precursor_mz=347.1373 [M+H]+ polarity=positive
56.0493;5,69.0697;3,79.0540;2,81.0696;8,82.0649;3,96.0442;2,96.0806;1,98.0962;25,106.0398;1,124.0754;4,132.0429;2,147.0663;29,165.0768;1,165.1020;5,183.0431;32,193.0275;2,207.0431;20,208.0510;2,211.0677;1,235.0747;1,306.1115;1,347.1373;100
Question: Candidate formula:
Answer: C16H19ClN6O
Question: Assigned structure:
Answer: CC1CCN(C(=O)CC#N)CC1N(C)c1nc(Cl)nc2[nH]ccc12
Question: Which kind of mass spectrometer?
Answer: Orbitrap ID-X
Question: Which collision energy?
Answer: stepped or merged NCE 20/45/60
